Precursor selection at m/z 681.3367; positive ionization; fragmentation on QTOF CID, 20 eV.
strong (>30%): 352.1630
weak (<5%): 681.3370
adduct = [2M+Na]+
formula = C18H23N3O3
fragments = 352.1630 C18H23N3NaO3+
